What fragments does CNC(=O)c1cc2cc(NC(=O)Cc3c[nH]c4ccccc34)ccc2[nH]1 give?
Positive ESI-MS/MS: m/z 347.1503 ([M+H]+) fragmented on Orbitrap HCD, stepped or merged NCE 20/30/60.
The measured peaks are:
103.054 33
117.057 27
130.065 999
131.060 44
132.081 35
133.076 159
159.055 40
175.050 24
177.066 62
190.097 387
290.129 34
347.150 65
